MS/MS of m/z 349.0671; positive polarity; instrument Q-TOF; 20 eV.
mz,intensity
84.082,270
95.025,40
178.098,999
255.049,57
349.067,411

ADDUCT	[M+H]+
FORMULA	C15H17BrN4O
SMILES	O=C(c1cn[nH]c1)N1CCCC(Nc2cccc(Br)c2)C1
